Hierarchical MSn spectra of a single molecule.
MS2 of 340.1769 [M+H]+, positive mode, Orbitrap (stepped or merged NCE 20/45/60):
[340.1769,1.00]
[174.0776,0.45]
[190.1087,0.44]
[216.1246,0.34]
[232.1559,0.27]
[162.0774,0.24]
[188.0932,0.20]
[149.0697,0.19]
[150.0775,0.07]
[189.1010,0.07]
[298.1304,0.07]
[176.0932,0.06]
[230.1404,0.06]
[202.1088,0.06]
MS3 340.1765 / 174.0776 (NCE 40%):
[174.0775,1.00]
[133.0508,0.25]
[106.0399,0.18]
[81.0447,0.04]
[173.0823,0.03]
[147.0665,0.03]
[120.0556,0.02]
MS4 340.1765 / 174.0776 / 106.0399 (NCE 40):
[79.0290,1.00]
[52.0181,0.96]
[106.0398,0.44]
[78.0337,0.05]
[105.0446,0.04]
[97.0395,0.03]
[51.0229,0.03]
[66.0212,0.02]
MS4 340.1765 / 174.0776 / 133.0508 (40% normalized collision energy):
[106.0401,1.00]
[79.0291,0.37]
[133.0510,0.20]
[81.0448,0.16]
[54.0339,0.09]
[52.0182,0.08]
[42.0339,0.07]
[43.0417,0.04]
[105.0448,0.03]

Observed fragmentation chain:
C18H22N5O2+, minus C10H14O2 gives C8H8N5+, minus C2H3N gives C6H5N4+
Question: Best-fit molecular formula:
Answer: C18H21N5O2
Question: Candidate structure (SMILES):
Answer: CCCN(CC1COc2ccccc2O1)c1ncnc2c1ncn2C
